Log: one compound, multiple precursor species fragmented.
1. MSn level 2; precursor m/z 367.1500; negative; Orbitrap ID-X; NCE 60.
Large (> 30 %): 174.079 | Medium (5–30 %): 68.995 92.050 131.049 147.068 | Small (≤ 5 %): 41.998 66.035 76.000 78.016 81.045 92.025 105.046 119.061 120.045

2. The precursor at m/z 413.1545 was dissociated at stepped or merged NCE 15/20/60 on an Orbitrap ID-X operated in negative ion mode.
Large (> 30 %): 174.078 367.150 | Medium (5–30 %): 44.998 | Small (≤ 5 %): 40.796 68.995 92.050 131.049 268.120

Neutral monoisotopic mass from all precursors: 368.1573 from 367.1500 as [M-H]-, 368.1563 from 413.1545 as [M+HCOO]-.
Formula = C16H19F3N6O
Fragments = from the [M-H]- precursor, 174.079 C8H8N5-, 147.068 C7H7N4-, 92.050 C6H6N-, 76.000 C2F2N-, 68.995 CF3-
Smiles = C(F)(F)(F)CNC(=O)C1CCN(c2ccc(-c3ccnn3C)nn2)CC1
